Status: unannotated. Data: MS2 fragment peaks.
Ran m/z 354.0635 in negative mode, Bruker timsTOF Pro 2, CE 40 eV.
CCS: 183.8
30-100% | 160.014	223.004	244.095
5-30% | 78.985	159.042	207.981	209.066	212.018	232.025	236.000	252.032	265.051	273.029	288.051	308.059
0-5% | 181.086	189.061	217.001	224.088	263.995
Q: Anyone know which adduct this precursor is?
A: [M+HCOO]-
Q: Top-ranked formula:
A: C12H14F3NO3S
Q: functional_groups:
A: amide; benzene ring; trifluoromethyl
Q: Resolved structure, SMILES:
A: CCC(=O)NCc1cc(C(F)(F)F)cc(S(C)(=O)=O)c1
Q: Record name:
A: N-{[3-methanesulfonyl-5-(trifluoromethyl)phenyl]methyl}propanamide
